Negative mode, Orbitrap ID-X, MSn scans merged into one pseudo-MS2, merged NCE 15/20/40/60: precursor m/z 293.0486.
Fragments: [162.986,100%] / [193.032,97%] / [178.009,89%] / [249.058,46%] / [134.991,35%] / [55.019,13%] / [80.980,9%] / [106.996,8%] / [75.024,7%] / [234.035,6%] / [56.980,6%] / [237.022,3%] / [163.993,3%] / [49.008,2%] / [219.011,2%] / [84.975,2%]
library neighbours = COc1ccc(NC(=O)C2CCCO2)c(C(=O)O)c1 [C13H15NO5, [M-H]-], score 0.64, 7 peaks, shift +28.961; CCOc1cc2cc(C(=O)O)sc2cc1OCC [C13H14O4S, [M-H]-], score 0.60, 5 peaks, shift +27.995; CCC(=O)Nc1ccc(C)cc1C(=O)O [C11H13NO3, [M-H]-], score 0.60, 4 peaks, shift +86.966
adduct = [M-H]-
candidate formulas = C12H16F2O2S2 (-0.3 ppm), C8H7FN10S (-0.4 ppm), C14H14O5S (-1.1 ppm), C9H15ClN4O3S (+1.8 ppm), C10H8ClFN8 (+4.9 ppm); 29 CHNOPSFCl formulas within 5 ppm
formula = C14H14O5S
class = Benzothiophenes / 1-benzothiophenes
groups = carboxylic acid; ketone; methoxy; benzene ring; thiophene
smiles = COc1cc2cc(C(=O)CCC(=O)O)sc2cc1OC
name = MSA-2
